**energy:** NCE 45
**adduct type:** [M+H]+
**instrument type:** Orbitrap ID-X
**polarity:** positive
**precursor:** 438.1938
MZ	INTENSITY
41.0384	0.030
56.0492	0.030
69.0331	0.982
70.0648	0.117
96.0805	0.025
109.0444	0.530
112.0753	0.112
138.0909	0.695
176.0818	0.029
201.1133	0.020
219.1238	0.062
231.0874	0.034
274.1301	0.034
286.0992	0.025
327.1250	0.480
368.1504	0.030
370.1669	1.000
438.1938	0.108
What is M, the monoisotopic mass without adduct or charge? 437.1863. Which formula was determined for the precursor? C23H25FN5O3+. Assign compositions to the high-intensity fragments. 370.1669 C19H21FN5O2+, 138.0909 C8H12NO+, 69.0331 C4H5O+. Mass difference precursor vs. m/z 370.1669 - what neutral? C4H4O. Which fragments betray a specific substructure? 109.0444 = fluorobenzyl. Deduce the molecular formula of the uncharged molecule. C23H24FN5O3. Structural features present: amide; benzene ring; pyridine; piperazine; pyrimidine; aryl fluoride. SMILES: Cn1c(=O)n(Cc2ccccc2F)c(=O)c2c(N3CCN(C(=O)C4CC4)CC3)ccnc21.
